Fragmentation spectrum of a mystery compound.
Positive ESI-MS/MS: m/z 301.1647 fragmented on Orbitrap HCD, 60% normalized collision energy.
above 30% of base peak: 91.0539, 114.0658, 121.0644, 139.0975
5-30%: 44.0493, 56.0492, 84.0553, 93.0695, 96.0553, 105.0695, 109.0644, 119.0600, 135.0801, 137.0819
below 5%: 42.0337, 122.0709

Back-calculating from [M+H]+, 301.1647 - 1.0073 yields a neutral mass of 300.1574 Da.
There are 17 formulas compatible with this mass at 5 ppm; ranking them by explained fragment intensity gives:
C9H17FN10O +1.1 ppm, 100%
C16H20N4O2 -4.0 ppm, 100%
C11H21ClN8 -1.2 ppm, 56%
C14H19F3N4 +4.1 ppm, 56%
C12H16N10 +4.9 ppm, 56%
Tied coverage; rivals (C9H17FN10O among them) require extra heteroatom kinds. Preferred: C16H20N4O2, -4.0 ppm, RDBE 9.
Proposed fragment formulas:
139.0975 C6H11N4+, loss of C10H10O2
137.0819 C6H9N4+, loss of C10H12O2
121.0644 C8H9O+, loss of C8H12N4O
109.0644 C7H9O+, loss of C9H12N4O
93.0695 C7H9+, loss of C9H12N4O2
91.0539 C7H7+, loss of C9H14N4O2; benzyl/tropylium
44.0493 C2H6N+, loss of C14H15N3O2
Give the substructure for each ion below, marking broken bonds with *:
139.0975 *N1CCn2c(C)nnc2C1
137.0819 *N1CCn2c(C)nnc2C1
121.0644 *Cc1ccccc1OC
109.0644 *c1ccccc1OC
Formula C16H20N4O2 - structure n1nc(C)n2c1CN(C(=O)CCc1ccccc1OC)CC2.
